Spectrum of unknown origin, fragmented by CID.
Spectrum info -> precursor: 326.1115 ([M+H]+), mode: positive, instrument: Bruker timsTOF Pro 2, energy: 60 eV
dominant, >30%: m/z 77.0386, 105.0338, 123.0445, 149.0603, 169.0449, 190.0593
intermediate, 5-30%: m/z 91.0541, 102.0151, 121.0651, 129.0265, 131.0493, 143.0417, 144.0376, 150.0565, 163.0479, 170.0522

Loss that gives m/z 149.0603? C6H6F3N3. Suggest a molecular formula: C15H14F3N3O2. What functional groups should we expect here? aniline nitrogen; benzene ring; pyrimidine; trifluoromethyl. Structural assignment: CN(Cc1ccc2c(c1)OCCO2)c1nccc(C(F)(F)F)n1.
